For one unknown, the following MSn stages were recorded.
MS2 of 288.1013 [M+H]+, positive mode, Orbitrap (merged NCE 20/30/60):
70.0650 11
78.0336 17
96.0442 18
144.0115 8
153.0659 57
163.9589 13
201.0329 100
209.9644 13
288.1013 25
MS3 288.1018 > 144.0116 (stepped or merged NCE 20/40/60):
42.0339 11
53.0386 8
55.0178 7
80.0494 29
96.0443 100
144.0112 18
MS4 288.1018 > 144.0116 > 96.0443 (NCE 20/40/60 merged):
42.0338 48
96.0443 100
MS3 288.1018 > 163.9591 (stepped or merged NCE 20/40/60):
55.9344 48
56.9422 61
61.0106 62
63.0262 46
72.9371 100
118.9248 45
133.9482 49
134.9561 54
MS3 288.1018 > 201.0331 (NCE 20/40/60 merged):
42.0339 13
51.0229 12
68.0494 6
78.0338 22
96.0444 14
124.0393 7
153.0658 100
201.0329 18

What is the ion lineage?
C11H18N3O4S+ -(C6H12N2O2)-> C5H6NO2S+ -(OS)-> C5H6NO+
C11H18N3O4S+ -(C4H9NO)-> C7H9N2O3S+
Question: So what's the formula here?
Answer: C11H17N3O4S
Question: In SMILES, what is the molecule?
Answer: CNC(=O)c1cc(S(=O)(=O)N2CC(CO)C2)cn1C
